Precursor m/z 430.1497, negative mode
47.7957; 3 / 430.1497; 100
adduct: [M-H]-
neutral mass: 431.1569
formula: C21H20F3N5O2
rdbe: 13
instrument: Orbitrap ID-X
collision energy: NCE 20%
